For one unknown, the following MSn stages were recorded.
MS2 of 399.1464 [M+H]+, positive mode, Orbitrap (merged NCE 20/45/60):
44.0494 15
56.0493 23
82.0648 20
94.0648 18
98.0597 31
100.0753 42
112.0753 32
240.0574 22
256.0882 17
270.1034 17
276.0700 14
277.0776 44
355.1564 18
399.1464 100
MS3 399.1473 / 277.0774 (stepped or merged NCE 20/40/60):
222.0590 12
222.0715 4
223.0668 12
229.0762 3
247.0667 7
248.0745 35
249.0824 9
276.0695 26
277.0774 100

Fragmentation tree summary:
C20H20FN4O4+, minus C3H10N2O3 gives C17H10FN2O+
Formula	C20H19FN4O4
Smiles	N#Cc1c(N2CC3NCCOC3C2)c(F)cc2c(=O)c(C(=O)O)cn(C3CC3)c12
Name	Finafloxacin
